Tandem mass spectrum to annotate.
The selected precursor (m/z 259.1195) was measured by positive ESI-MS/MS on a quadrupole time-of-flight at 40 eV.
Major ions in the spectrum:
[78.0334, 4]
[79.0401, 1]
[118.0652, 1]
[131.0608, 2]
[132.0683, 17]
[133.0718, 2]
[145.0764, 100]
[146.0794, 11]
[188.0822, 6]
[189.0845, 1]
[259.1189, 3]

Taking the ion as [M+H]+, the neutral mass is 259.1195 - 1.0073 = 258.1122 Da.
Formula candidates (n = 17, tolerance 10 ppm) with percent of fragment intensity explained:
C13H14N4O2 +2.1 ppm, 98%
C10H15FN4O3 -2.3 ppm, 25%
C11H19N2O3P -4.3 ppm, 16%
C8H15ClN8 +5.4 ppm, 19%
Highest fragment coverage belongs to C13H14N4O2, which deviates by +2.1 ppm and has RDBE 9.
What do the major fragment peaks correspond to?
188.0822 C10H10N3O+, loss of C3H5NO
145.0764 C9H9N2+, loss of C4H6N2O2
132.0683 C8H8N2+, loss of C5H7N2O2
78.0334 C5H4N+, loss of C8H11N3O2
Likely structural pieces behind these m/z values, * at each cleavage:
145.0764 *CCc1cn2ccccc2n1
132.0683 *Cc1cn2ccccc2n1
Structure: CN1CC(=O)N(CCc2cn3ccccc3n2)C1=O (C13H14N4O2).
